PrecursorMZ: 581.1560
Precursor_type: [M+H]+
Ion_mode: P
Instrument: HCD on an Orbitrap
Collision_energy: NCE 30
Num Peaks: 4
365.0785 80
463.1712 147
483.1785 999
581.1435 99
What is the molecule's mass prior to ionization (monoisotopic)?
580.1483
Write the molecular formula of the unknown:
C23H26FN6O9P
Precursor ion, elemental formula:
C23H27FN6O9P+
Q: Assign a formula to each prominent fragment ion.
483.1785 C23H24FN6O5+
Known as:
Fostamatinib
Which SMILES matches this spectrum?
C1(=O)N(COP(=O)(O)O)c2nc(Nc3nc(Nc4cc(OC)c(OC)c(OC)c4)ncc3F)ccc2OC1(C)C
